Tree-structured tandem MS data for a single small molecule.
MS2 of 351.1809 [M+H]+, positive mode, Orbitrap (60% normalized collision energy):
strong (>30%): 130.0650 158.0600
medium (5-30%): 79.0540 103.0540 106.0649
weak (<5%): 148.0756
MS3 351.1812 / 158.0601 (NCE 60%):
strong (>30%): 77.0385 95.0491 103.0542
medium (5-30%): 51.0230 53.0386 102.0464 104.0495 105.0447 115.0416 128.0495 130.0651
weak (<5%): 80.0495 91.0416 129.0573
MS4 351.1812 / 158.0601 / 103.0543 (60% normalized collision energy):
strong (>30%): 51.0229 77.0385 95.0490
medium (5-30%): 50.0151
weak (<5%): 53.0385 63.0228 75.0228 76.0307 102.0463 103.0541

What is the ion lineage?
C20H23N4O2+, minus C10H15N3O gives C10H8NO+, minus C2HNO gives C8H7+
formula: C20H22N4O2
smiles: Cc1cc2ccc(C(=O)NCc3cccc(N4CCOCC4)n3)cn2c1
